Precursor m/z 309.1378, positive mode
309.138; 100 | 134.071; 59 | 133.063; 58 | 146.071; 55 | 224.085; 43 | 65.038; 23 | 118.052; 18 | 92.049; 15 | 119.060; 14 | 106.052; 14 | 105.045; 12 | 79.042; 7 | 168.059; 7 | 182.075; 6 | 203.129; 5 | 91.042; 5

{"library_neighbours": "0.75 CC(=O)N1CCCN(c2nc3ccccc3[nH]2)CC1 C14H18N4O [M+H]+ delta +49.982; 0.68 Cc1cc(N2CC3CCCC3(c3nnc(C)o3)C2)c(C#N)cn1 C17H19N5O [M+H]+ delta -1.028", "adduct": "[M+H]+", "formula": "C14H20N4O2S", "fragments": "146.071 C8H8N3+, 134.071 C7H8N3+, 133.063 C7H7N3+, 119.060 C7H7N2+, 118.052 C7H6N2+", "groups": "sulfonamide, benzene ring, piperazine, imidazole", "smiles": "CCCS(=O)(=O)N1CCN(c2nc3ccccc3[nH]2)CC1", "instrument": "Orbitrap ID-X, MSn scans merged into one pseudo-MS2", "collision_energy": "stepped or merged NCE 20/40/45/60"}
